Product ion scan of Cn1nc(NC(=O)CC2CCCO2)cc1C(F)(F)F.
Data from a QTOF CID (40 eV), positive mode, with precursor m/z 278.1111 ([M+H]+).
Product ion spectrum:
large at m/z 71.0501	166.0593.
medium at m/z 124.0375	146.0532	172.0323	192.0389.
small at m/z 67.0552	81.0456	105.0268	164.0433	176.0436	190.0595.
Ion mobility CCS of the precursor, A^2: 156.7
